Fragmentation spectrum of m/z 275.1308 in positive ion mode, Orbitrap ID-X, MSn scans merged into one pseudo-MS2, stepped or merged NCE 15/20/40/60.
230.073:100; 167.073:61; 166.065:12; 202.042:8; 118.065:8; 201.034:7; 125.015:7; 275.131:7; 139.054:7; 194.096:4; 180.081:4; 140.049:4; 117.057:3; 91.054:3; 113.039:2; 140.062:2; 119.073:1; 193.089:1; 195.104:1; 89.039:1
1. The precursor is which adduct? [M+H]+
2. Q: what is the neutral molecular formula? C16H19ClN2
3. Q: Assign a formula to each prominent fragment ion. 230.073 C14H13ClN+; 167.073 C12H9N+; 166.065 C12H8N+
4. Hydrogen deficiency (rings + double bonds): 8
5. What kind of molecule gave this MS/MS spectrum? Pheniramines
6. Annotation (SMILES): CN(C)CCC(c1ccc(Cl)cc1)c1ccccn1
7. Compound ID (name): Dexchlorpheniramine
